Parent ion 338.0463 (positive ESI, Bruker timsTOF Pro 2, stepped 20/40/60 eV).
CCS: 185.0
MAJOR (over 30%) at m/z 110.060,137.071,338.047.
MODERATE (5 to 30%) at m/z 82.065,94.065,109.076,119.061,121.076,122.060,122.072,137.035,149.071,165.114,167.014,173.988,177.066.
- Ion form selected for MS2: [M+H]+
- Monoisotopic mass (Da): 337.0385
- PRECURSOR_FORMULA: C15H14Cl2N3O2+
- List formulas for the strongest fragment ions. 149.071 C8H9N2O+; 137.071 C7H9N2O+; 137.035 C6H5N2O2+
- Ion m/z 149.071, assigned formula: C8H9N2O+
- What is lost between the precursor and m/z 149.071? C7H5Cl2NO
- Give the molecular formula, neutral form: C15H13Cl2N3O2
- Degrees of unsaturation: 10
- Substructures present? amide, benzene ring, pyrimidine, aryl chloride
- SMILES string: O=C(Cn1cnc2c(c1=O)CCC2)Nc1ccc(Cl)c(Cl)c1
